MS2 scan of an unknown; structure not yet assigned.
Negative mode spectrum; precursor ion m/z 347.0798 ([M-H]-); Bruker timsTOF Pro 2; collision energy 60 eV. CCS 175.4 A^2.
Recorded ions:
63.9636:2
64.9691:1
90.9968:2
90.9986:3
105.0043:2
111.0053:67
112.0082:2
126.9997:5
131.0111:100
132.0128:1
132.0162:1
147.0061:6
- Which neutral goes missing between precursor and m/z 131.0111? C7H12N4O2S
- Deduce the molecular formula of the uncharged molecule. C13H15F3N4O2S
- Which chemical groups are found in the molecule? sulfonamide; benzene ring; aryl fluoride
- SMILES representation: C(C)(C)c1nnc(CNS(=O)(=O)c2cc(F)c(F)c(F)c2)n1C
- Compound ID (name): 3,4,5-trifluoro-N-{[4-methyl-5-(propan-2-yl)-4H-1,2,4-triazol-3-yl]methyl}benzene-1-sulfonamide
